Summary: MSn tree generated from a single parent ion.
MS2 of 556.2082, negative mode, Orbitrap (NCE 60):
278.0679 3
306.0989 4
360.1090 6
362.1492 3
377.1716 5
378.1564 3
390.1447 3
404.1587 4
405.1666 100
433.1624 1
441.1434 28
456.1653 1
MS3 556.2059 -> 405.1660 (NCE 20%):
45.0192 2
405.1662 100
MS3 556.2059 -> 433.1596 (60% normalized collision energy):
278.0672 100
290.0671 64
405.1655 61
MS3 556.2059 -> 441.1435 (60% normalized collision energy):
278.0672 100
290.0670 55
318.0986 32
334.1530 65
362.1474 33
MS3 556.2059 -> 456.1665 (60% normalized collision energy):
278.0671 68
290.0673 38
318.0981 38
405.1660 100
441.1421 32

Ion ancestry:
C26H31ClN7O5- -(C4H10ClNO)-> C22H21N6O4-
C26H31ClN7O5- -(C5H9NO2)-> C21H22ClN6O3-
{"adduct": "[M-H]-", "formula": "C26H32ClN7O5", "smiles": "CNC(=O)COc1cc2cc(Nc3nc(N4CCC(C(=O)N(C)C)CC4)ncc3Cl)cc(OC)c2n(C)c1=O"}
